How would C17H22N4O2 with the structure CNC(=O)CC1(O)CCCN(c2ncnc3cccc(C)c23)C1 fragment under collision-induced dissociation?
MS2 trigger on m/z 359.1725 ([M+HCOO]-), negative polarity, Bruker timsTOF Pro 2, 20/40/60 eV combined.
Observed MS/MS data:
- BIG PEAKS, > 30 %: 240.1149
- MID-SIZE PEAKS, 5–30 %: 222.1045; 241.1234; 313.1664
- SMALL PEAKS, ≤ 5 %: 143.0619; 193.0770; 241.1138
CCS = 182.6
